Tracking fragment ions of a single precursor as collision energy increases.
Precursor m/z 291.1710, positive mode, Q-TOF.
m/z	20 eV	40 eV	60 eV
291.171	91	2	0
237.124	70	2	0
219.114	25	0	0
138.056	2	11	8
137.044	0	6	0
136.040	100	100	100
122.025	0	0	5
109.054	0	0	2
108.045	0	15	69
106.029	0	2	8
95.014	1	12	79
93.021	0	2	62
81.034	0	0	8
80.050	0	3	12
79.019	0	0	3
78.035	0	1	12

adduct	[M+H]+
fragments	237.124 C12H17N2O3+, 219.114 C12H15N2O2+, 138.056 C7H8NO2+, 136.040 C7H6NO2+, 108.045 C6H6NO+, 93.021 C5H3NO+, 80.050 C5H6N+, 78.035 C5H4N+
formula	C16H22N2O3
smiles	COc1ccc(C(=O)N2CCC(OCC3CC3)CC2)cn1
